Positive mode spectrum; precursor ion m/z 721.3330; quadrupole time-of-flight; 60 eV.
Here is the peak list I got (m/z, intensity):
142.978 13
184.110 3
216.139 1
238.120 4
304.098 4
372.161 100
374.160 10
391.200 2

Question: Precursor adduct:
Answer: [2M+Na]+
Question: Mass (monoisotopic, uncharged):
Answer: 349.1712
Question: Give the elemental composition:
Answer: C19H27NO3S
Question: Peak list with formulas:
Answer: 372.161 C19H27NNaO3S+; 304.098 C14H19NNaO3S+; 238.120 C14H17NNaO+; 142.978 C3H4NaO3S+
Question: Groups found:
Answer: amide; sulfone; benzene ring; piperidine
Question: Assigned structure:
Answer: O=C(CCS(=O)(=O)C1CCCC1)N1CCC(c2ccccc2)CC1
